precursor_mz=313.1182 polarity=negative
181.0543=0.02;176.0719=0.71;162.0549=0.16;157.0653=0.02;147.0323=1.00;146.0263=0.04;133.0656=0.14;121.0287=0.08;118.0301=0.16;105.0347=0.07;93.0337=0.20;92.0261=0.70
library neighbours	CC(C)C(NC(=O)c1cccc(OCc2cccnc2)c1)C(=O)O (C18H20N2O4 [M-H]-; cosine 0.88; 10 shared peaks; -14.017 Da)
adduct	[M-H]-
neutral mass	314.1267
candidate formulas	C17H21ClF2O (+1.8 ppm), C17H18N2O4 (-3.8 ppm), C18H14N6 (-8.0 ppm); 48 CHNOPSFCl formulas within 10 ppm
formula	C17H18N2O4
precursor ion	C17H17N2O4-
fragments	176.0719 C10H10NO2-, 162.0549 C9H8NO2-, 147.0323 C8H5NO2-, 121.0287 C7H5O2-, 118.0301 C7H4NO-, 105.0347 C7H5O-, 93.0337 C6H5O-, 92.0261 C6H4O-
smiles	C(=O)(NC(CC)C(=O)O)c1cccc(OCc2cccnc2)c1
instrument	Bruker timsTOF Pro 2
collision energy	60 eV
ccs	185.3
